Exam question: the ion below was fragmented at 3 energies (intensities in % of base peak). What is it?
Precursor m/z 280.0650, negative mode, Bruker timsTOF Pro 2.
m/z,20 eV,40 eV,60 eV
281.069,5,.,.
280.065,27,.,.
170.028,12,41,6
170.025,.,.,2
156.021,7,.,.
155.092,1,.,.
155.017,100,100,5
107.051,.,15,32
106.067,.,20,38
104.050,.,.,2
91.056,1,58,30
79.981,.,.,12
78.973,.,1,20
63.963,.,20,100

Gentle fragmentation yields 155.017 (C7H7O2S-) as the main ion, while stronger fragmentation makes 63.963 (O2S-) the main ion.
Q: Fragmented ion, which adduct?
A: [M-H]-
Q: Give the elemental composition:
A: C13H15NO4S
Q: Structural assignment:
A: C#CCCC(NS(=O)(=O)c1ccc(C)cc1)C(=O)O
